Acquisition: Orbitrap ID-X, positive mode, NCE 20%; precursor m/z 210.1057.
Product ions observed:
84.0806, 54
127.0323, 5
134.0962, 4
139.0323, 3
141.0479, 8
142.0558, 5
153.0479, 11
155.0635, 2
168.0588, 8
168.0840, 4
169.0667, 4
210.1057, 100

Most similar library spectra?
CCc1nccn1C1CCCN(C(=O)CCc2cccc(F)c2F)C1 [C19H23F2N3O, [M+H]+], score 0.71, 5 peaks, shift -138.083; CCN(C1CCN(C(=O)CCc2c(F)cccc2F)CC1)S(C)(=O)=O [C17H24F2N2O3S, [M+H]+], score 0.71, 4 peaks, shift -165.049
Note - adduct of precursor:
[M+H]+
Formula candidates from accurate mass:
C9H17ClFNO (+0.7 ppm), C10H15N3S (-1.2 ppm), C7H13F2N3O2 (+4.0 ppm); 4 CHNOPSFCl formulas within 5 ppm
Based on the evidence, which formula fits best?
C10H15N3S
Identify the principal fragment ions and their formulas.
169.0667 C7H11N3S+; 168.0588 C7H10N3S+; 153.0479 C7H9N2S+; 142.0558 C6H10N2S+; 141.0479 C6H9N2S+; 139.0323 C6H7N2S+; 127.0323 C5H7N2S+; 84.0806 C5H10N+
Predicted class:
Organoheterocyclic compounds / Azepines
Which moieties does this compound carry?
tertiary amine, thiazole
Any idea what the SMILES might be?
C=CCN1CCc2nc(N)sc2CC1
What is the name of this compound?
Talipexole
